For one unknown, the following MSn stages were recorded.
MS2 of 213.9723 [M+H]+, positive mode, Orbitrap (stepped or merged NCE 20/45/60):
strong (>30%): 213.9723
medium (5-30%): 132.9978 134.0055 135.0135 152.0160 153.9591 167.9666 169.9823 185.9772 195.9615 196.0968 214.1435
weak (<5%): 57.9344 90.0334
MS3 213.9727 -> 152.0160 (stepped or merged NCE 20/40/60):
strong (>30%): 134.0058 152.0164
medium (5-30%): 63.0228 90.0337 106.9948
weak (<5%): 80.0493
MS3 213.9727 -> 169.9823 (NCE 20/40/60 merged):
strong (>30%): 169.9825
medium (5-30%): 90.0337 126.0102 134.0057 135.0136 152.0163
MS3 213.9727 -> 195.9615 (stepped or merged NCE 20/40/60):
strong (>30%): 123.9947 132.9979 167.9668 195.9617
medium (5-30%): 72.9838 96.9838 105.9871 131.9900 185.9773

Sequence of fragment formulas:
C8H5ClNO2S+ -(CO2)-> C7H5ClNS+
C8H5ClNO2S+ -(H2O)-> C8H3ClNOS+
FORMULA: C8H4ClNO2S
SMILES: c1nc2scc(C(=O)O)c2cc1Cl
